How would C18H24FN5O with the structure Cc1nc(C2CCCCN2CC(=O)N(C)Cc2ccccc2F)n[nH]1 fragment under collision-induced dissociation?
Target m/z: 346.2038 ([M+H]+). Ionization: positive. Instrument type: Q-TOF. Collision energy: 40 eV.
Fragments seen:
(179.130,1000)  (136.088,243)  (96.081,229)(C6H10N+)  (150.103,215)  (263.157,104)(C15H20FN2O+)  (148.088,46)  (162.103,45)  (109.045,26)(C7H6F+)
